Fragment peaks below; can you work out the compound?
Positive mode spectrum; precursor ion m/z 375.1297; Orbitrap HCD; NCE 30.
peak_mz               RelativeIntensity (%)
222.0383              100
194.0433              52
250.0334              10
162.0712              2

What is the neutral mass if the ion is [M+H]+? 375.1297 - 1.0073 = 374.1224 Da.
Elemental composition C18H19FN4O2S (+3.1 ppm, RDBE 11), picked from 56 formulas within 5 ppm.
Key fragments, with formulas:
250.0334 C12H9FNO2S+, loss of C6H11N3
222.0383 C11H9FNOS+, loss of C7H11N3O
194.0433 C10H9FNS+, loss of C8H11N3O2
Substructure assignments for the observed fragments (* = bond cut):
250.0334 *C(=O)Cn1c(-c2ccc(F)cc2)c(C)sc1=O
222.0383 *Cn1c(-c2ccc(F)cc2)c(C)sc1=O
Pretty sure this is CCc1nn(C)cc1NC(=O)Cn1c(-c2ccc(F)cc2)c(C)sc1=O - formula checks out as C18H19FN4O2S.
